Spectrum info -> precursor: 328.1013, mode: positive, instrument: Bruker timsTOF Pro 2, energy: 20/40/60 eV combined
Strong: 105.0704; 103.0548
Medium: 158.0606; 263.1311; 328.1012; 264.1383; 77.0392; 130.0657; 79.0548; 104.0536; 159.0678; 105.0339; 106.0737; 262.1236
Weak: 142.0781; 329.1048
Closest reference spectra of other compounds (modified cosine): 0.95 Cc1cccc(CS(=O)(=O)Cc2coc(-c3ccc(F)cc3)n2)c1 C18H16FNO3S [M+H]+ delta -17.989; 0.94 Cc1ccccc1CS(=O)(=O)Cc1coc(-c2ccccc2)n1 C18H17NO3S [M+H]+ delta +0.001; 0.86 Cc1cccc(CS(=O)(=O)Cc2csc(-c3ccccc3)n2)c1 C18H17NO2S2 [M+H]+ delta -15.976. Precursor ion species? [M+H]+. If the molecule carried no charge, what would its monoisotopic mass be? 327.0929. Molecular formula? C18H17NO3S. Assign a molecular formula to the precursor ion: C18H18NO3S+. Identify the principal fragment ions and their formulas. 158.0606 C10H8NO+, 130.0657 C9H8N+, 105.0704 C8H9+, 103.0548 C8H7+, 77.0392 C6H5+. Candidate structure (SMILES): Cc1cccc(CS(=O)(=O)Cc2coc(-c3ccccc3)n2)c1.
